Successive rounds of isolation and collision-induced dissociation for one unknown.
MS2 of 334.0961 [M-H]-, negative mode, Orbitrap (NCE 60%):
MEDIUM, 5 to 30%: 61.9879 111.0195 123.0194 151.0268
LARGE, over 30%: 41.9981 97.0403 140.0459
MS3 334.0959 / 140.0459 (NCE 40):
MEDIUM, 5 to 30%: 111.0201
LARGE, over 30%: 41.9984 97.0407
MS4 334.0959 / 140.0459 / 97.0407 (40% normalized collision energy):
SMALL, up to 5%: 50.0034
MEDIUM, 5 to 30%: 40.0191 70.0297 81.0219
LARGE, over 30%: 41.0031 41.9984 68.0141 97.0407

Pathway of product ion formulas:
C16H17ClN3O3-, minus C11H11ClO gives C5H6N3O2-, minus CHNO gives C4H5N2O-
{"formula": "C16H18ClN3O3", "smiles": "CCCC(C(=O)NCc1cc(=O)[nH]c(=O)[nH]1)c1ccc(Cl)cc1"}
